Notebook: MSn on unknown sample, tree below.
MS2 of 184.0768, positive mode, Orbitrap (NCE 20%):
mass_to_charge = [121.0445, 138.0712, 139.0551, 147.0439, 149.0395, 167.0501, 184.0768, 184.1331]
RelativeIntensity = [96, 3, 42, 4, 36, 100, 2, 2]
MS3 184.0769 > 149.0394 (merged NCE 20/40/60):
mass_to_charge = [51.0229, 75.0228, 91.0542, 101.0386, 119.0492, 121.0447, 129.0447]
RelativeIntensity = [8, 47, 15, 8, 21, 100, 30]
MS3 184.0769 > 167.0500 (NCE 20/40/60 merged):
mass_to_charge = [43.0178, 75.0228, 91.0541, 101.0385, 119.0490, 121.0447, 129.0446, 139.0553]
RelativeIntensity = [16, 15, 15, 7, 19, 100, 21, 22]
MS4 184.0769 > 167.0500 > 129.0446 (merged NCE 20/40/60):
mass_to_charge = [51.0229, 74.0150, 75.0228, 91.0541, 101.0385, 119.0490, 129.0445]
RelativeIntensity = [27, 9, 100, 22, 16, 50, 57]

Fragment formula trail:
C9H11FNO2+ -(H5NO)-> C9H6FO+
C9H11FNO2+ -(H3N)-> C9H8FO2+
Adduct	[M+H]+
Formula	C9H10FNO2
Smiles	CC(N)(C(=O)O)c1ccccc1F
Name	2-amino-2-(2-fluorophenyl)propanoic Acid
